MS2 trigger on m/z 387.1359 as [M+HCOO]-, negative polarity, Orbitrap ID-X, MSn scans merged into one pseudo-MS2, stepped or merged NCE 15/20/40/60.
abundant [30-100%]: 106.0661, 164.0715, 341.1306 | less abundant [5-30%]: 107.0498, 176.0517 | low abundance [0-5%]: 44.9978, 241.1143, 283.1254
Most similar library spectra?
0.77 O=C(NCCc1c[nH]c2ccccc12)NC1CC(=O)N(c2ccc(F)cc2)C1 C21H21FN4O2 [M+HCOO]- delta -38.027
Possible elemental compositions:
C16H24Cl2N4 (-0.3 ppm), C19H19FN2O3 (-0.8 ppm), C11H21ClF2N6O2 (-1.6 ppm), C13H20FN6O2P (+2.2 ppm), C14H28ClO5P (+4.1 ppm); 33 CHNOPSFCl formulas within 5 ppm
Which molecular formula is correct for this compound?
C19H19FN2O3
Assign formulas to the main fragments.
341.1306 C19H18FN2O3-, 176.0517 C10H7FNO-, 164.0715 C9H10NO2-, 107.0498 C7H7O-, 106.0661 C7H8N-
Losses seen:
CH2O2 (formic acid from the adduct) to 341.1306
Resolved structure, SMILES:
Cc1ccccc1OCC(=O)NC1CC(=O)N(c2ccc(F)cc2)C1
